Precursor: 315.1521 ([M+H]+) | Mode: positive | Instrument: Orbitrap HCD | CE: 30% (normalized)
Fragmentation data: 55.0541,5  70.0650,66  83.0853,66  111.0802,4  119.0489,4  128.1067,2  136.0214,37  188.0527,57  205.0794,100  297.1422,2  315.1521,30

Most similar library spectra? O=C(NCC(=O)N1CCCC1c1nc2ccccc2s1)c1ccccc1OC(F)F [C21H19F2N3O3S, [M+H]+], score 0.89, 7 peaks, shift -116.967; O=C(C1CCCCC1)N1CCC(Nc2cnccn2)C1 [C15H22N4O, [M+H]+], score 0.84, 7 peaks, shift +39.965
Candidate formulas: C10H18N8O4 (-0.9 ppm), C18H22N2OS (-1.5 ppm), C15H20F2N2O3 (+2.0 ppm), C14H25ClF2O3 (-3.8 ppm); 18 CHNOPSFCl formulas within 5 ppm
Deduce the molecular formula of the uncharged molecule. C18H22N2OS
For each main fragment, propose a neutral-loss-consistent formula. 205.0794 C11H13N2S+, 188.0527 C11H10NS+, 136.0214 C7H6NS+, 83.0853 C6H11+, 70.0650 C4H8N+
Structure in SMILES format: O=C(C1CCCCC1)N1CCCC1c1nc2ccccc2s1
